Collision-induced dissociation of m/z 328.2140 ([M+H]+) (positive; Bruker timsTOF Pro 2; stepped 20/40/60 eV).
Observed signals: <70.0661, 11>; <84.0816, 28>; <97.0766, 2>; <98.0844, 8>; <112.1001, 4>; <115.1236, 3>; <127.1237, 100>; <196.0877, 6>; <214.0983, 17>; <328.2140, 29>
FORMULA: C18H25N5O
SMILES: CCN1CCN(CCC(=O)Nc2ccn(-c3ccccc3)n2)CC1
